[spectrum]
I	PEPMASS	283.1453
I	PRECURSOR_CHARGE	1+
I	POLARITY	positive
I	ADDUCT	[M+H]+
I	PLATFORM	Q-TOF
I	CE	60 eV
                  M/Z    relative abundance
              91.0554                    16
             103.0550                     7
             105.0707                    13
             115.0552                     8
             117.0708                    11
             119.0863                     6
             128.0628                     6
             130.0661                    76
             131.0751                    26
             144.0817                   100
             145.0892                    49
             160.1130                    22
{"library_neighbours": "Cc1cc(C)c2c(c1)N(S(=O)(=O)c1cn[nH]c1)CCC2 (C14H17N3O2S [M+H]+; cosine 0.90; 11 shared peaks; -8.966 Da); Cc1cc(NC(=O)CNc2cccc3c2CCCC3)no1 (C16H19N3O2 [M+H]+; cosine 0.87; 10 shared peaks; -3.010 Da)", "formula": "C17H18N2O2", "smiles": "c1(C)cc2c(cc1C)N(C(=O)COc1cccnc1)CC2"}
